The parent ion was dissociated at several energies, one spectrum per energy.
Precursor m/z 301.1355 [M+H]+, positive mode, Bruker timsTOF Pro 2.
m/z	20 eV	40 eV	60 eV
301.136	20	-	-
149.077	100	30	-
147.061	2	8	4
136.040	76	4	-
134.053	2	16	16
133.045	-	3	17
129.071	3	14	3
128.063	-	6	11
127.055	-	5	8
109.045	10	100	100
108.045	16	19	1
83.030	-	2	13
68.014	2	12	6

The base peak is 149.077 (C10H10F+) when the collision energy is low and 109.045 (C7H6F+) when it is high.
fragments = 149.077 C10H10F+; 136.040 C7H6NO2+; 134.053 C9H7F+; 133.045 C9H6F+; 109.045 C7H6F+
formula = C17H17FN2O2
name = 3-cyclopropyl-N-[(1r,3r)-3-(2-fluorophenyl)cyclobutyl]-1,2-oxazole-4-carboxamide
smiles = O=C(NC1CC(c2ccccc2F)C1)c1conc1C1CC1
